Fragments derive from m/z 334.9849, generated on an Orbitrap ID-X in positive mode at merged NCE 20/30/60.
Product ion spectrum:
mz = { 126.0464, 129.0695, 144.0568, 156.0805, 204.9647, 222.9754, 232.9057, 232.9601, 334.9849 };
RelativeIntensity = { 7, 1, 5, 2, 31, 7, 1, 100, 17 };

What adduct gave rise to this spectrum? [M+H]+. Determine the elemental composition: C14H11BrN2OS. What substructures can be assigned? amide; thioether; benzene ring; aryl bromide. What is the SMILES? O=C(NC1=NCCS1)c1cccc2c(Br)cccc12.
